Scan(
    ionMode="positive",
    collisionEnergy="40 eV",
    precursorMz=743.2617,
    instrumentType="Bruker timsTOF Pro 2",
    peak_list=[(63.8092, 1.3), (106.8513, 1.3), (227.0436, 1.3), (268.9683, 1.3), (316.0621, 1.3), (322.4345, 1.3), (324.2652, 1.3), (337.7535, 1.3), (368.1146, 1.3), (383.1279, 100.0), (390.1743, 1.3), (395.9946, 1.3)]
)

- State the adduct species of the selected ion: [2M+Na]+
- Monoisotopic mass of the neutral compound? 360.1368
- Suggest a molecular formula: C16H20N6O2S
- Index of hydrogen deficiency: 10
- Propose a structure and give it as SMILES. CC(C)c1nc2n(n1)CCCC2NS(=O)(=O)c1c[nH]c2ncccc12
